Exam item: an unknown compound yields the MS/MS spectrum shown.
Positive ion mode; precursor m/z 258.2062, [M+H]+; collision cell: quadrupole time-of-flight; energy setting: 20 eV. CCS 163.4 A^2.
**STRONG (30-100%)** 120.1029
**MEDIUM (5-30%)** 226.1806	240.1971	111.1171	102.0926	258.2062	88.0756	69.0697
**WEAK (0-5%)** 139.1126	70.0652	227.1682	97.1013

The [M+H]+ assignment implies a neutral mass of 258.2062 - 1.0073 = 257.1989 Da.
My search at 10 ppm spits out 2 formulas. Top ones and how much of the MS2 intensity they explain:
C14H27NO3 -0.7 ppm, 99%
C10H23N7O +9.8 ppm, 44%
Second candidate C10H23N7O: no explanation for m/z 120.1029. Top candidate C14H27NO3: C5H14NO2+.
Of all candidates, C14H27NO3 explains the product ions best (-0.7 ppm, RDBE 2).
Identify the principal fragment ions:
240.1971 C14H26NO2+, loss of water (H2O)
226.1806 C13H24NO2+, loss of methanol (CH4O)
120.1029 C5H14NO2+, loss of C9H14O
111.1171 C8H15+, loss of C6H13NO3
102.0926 C5H12NO+, loss of C9H16O2
Fragment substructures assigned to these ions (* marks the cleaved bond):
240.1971 *C(COC)CN(C)C(=O)CC1CCCCCC1
226.1806 *CC(O)CN(C)C(=O)CC1CCCCCC1
120.1029 *N(C)CC(O)COC
111.1171 *CC1CCCCCC1
So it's COCC(O)CN(C)C(=O)CC1CCCCCC1, which fits C14H27NO3.
FYI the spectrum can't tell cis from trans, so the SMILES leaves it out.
